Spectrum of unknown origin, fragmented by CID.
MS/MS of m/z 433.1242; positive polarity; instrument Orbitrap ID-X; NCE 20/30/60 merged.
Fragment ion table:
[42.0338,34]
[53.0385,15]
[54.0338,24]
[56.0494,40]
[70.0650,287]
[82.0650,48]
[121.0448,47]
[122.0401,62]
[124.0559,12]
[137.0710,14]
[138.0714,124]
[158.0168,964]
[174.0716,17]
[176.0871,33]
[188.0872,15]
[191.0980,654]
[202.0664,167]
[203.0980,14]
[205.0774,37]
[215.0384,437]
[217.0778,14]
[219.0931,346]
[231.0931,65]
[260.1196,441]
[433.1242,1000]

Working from [M+H]+: M = 433.1242 - 1.0073 = 432.1169 Da.
Taking C21H19ClF2N4O2 from the 137 candidates at 5 ppm (+1.1 ppm error, RDBE 13).
Peak-by-peak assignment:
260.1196 C14H15FN3O+, loss of C7H5ClFNO
219.0931 C12H12FN2O+, loss of C9H8ClFN2O
215.0384 C9H9ClFN2O+, loss of C12H11FN2O
191.0980 C11H12FN2+, loss of C10H8ClFN2O2
158.0168 C7H6ClFN+, loss of C14H14FN3O2
Our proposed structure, O=C(CN1CCC2(CC1)N=C(c1cccc(F)c1)C(=O)N2)Nc1ccc(F)c(Cl)c1, matches the formula C21H19ClF2N4O2.
